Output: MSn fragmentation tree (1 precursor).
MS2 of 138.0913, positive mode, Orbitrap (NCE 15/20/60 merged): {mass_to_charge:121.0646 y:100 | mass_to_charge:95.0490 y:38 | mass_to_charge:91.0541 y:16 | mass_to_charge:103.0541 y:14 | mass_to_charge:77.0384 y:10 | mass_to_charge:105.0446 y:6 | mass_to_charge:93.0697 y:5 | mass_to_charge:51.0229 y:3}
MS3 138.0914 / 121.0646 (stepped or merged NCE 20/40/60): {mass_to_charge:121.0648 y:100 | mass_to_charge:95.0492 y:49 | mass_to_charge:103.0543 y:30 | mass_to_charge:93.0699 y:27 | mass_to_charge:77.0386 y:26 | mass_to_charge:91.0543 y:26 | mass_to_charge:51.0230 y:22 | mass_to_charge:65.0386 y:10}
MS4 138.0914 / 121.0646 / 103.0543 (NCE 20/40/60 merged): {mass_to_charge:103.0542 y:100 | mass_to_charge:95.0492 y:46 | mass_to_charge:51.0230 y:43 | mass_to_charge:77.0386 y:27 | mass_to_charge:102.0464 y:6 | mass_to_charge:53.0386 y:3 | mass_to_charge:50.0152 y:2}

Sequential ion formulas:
C8H12NO+, minus H3N gives C8H9O+, minus H2O gives C8H7+
1. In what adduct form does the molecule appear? [M+H]+
2. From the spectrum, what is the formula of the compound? C8H11NO
3. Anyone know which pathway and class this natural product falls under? Alkaloids > Tyrosine alkaloids
4. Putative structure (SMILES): NCCc1ccc(O)cc1
5. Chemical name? tyramine
6. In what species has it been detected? Desmodium triflorum, Senegalia berlandieri, Nicotiana tabacum and 30 more
